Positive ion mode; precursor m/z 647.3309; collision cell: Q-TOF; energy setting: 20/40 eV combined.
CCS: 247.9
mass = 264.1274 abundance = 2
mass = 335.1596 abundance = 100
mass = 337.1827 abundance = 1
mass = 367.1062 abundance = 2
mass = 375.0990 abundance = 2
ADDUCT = [2M+Na]+
NEUTRAL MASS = 312.1699
FORMULA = C16H20N6O
FRAGMENTS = 335.1596 C16H20N6NaO+
